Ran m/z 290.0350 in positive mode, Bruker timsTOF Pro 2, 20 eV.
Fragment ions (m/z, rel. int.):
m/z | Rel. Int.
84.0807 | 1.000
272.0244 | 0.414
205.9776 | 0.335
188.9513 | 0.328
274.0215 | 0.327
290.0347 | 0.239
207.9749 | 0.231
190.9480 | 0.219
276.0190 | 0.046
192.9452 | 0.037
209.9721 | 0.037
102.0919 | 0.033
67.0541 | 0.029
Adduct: [M+H]+
Formula: C12H13Cl2NO3
Smiles: O=C(NC1CCCC1O)c1cc(Cl)cc(Cl)c1O
